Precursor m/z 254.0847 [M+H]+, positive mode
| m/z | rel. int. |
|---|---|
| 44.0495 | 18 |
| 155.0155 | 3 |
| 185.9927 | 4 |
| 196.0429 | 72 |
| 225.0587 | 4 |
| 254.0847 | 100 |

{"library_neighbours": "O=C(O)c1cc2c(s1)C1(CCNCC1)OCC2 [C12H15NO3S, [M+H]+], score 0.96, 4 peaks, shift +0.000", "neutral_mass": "253.0773", "candidate_formulas": "C10H9F2N5O (-0.4 ppm), C12H15NO3S (+0.6 ppm), C12H13ClFN3 (-3.1 ppm), C7H16ClN5OS (+4.0 ppm), C13H8FN5 (+4.1 ppm); 10 CHNOPSFCl formulas within 5 ppm", "formula": "C12H15NO3S", "precursor_ion": "C12H16NO3S+", "smiles": "O=C(O)c1cc2c(s1)CCOC21CCNCC1", "name": "6',7'-dihydrospiro[piperidine-4,4'-thieno[3,2-c]pyran]-2'-carboxylic acid", "instrument": "Orbitrap ID-X", "collision_energy": "20% (normalized)"}
